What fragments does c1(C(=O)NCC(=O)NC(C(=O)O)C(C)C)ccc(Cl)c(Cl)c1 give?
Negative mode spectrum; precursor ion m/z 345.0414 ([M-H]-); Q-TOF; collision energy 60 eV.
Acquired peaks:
m/e: 116.0719,183.9733,144.9613,127.0872,163.9922,135.9966,227.9653,100.0756,187.9704,153.0670,211.9618
RA: 100,16,8,8,4,4,3,3,2,2,2
Collision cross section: 179.2
